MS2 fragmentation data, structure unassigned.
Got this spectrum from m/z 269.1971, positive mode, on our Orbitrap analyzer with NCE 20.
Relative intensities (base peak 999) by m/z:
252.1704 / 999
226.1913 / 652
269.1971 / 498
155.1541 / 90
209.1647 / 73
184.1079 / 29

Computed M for [M+H]+: 269.1971 - 1.0073 = 268.1898
3 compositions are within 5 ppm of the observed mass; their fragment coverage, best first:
C13H24N4O2 -0.4 ppm, 100%
C8H25ClN8 +2.8 ppm, 0%
C10H25FN4O3 -4.6 ppm, 0%
C8H25ClN8 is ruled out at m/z 226.1913, a fragment that C13H24N4O2 explains as C12H24N3O+.
Since C13H24N4O2 explains more fragment intensity than any rival, it was chosen (-0.4 ppm, RDBE 4).
Interpreting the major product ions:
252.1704 C13H22N3O2+, loss of ammonia (H3N)
226.1913 C12H24N3O+, loss of isocyanic acid (CHNO)
209.1647 C12H21N2O+, loss of CH4N2O
155.1541 C9H19N2+, loss of C4H6N2O2
Structural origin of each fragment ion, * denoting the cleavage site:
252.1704 *C(=O)NCCC(=O)N1CCN(C2CCCC2)CC1
226.1913 *NCCC(=O)N1CCN(C2CCCC2)CC1
209.1647 *CCC(=O)N1CCN(C2CCCC2)CC1
155.1541 *N1CCN(C2CCCC2)CC1
Annotation: NC(=O)NCCC(=O)N1CCN(C2CCCC2)CC1, C13H24N4O2
